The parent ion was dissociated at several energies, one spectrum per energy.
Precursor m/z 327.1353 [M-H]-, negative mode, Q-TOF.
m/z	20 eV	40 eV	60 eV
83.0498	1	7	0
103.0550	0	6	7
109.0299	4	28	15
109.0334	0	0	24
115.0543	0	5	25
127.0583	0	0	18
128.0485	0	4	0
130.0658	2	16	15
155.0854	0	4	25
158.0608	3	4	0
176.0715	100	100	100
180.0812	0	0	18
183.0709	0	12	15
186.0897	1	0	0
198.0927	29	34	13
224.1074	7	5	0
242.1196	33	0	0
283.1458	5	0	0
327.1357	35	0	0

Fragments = 242.1196 C15H16NO2-, 198.0927 C13H12NO-, 183.0709 C12H9NO-, 176.0715 C10H10NO2-, 130.0658 C9H8N-, 127.0583 C10H7-
Formula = C18H20N2O4
Smiles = Cc1noc(C)c1C(C)C(=O)N1Cc2ccccc2CC1C(=O)O
